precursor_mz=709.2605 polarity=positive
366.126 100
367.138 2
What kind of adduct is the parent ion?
[2M+Na]+
Neutral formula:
C15H22FN3O3S
Instrument:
Bruker timsTOF Pro 2
Which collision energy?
20 eV
CCS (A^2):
245.1
